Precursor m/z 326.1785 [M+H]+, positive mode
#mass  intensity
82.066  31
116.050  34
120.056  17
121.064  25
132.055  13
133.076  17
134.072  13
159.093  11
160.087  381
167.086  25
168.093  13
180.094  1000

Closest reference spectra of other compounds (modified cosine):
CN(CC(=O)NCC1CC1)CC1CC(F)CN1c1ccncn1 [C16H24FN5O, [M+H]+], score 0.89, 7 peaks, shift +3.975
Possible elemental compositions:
C17H27NO3S (+0.2 ppm), C18H20FN5 (+2.9 ppm), C17H24FNO4 (+7.0 ppm), C16H30Cl2FN (-8.3 ppm); 25 CHNOPSFCl formulas within 10 ppm
Best-fit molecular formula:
C18H20FN5
What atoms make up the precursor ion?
C18H21FN5+
Identify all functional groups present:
tertiary amine; nitrile; benzene ring; pyrrolidine; pyrimidine
Enter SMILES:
CN(Cc1cccc(C#N)c1)CC1CC(F)CN1c1ccncn1
Common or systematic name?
3-[({[(2S,4S)-4-fluoro-1-(pyrimidin-4-yl)pyrrolidin-2-yl]methyl}(methyl)amino)methyl]benzonitrile
MS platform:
Bruker timsTOF Pro 2
Collision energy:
40 eV
CCS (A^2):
177.2
